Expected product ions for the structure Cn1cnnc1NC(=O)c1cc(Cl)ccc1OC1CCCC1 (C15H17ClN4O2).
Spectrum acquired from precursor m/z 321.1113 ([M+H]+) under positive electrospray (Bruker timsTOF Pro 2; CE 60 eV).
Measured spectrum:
# Product m/z|I(rel) (%)|ion
72.9848|15|
99.0004|94|C5H4Cl+
99.0674|65|C3H7N4+
125.0471|8|
126.9953|63|C6H4ClO+
141.0109|3|C7H6ClO+
141.0706|6|C11H9+
142.0783|7|C11H10+
154.9906|100|C7H4ClO2+
169.0653|7|C12H9O+
170.0726|6|
205.0427|5|C12H10ClO+
CCS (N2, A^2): 172.9
